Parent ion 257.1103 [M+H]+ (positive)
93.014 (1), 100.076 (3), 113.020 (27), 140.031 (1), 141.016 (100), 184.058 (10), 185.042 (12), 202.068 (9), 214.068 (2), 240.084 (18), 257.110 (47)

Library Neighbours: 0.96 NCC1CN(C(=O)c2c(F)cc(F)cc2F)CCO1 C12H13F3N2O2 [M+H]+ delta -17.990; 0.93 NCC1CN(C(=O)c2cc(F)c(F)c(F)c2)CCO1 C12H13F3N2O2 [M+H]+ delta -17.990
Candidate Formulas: C13H18FO2P (+0.7 ppm), C15H16N2S (-1.5 ppm), C12H14F2N2O2 (+2.7 ppm), C12H17FN2OS (-6.0 ppm), C7H15ClF2N6 (+6.0 ppm); 17 CHNOPSFCl formulas within 10 ppm
Formula: C12H14F2N2O2
Neutral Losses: H3N (ammonia) to 240.084
Smiles: NCC1CN(C(=O)c2c(F)cccc2F)CCO1
Instrument: Bruker timsTOF Pro 2
Collision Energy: stepped 20/40/60 eV
Ccs: 151.8
